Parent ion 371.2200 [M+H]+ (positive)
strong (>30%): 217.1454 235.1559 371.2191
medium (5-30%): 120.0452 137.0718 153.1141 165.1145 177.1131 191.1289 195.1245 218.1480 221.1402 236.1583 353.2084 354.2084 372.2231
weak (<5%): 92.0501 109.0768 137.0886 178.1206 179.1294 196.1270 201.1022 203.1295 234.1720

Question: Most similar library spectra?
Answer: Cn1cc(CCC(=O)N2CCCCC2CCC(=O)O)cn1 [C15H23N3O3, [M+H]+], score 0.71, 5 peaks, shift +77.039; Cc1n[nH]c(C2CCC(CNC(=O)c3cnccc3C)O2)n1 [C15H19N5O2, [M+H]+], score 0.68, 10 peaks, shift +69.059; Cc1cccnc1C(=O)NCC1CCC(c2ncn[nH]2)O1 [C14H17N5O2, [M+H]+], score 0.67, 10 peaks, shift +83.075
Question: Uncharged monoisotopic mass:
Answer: 370.2117
Question: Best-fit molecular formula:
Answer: C19H26N6O2
Question: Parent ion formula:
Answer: C19H27N6O2+
Question: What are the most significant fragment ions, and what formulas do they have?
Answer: 353.2084 C19H25N6O+, 235.1559 C12H19N4O+, 221.1402 C11H17N4O+, 217.1454 C12H17N4+, 195.1245 C9H15N4O+, 165.1145 C8H13N4+, 153.1141 C7H13N4+, 120.0452 C7H6NO+
Question: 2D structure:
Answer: CCN(C)c1cc(N2CC(O)CC2CNC(=O)c2ccnc(C)c2)ncn1
Question: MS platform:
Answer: Bruker timsTOF Pro 2
Question: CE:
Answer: 40 eV
Question: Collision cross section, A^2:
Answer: 198.3
